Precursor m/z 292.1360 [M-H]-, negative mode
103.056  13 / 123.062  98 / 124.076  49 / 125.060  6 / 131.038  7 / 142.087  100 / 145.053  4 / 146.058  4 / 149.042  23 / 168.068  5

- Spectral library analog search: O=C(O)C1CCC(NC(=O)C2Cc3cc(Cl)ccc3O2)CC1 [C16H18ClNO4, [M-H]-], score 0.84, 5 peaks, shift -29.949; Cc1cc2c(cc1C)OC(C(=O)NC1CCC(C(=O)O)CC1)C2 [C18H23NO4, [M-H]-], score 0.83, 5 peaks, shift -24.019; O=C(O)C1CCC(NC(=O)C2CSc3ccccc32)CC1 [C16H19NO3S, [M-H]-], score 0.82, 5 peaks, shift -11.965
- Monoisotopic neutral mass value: 293.1427
- Which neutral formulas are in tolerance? C16H20FNO3 (+1.9 ppm), C14H17F2N5 (-6.6 ppm), C9H17F2N7O2 (+7.2 ppm), C13H24FNO3S (-9.6 ppm); 18 CHNOPSFCl formulas within 10 ppm
- Chemical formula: C16H20FNO3
- Major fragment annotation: 149.042 C9H6FO-, 142.087 C7H12NO2-, 124.076 C7H10NO-, 123.062 C8H8F-, 103.056 C8H7-
- Write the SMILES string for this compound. Cc1ccc(F)c(CC(=O)NC2CCC(C(=O)O)CC2)c1
- Instrument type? Bruker timsTOF Pro 2
- Which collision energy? 60 eV
- CCS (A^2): 167.2
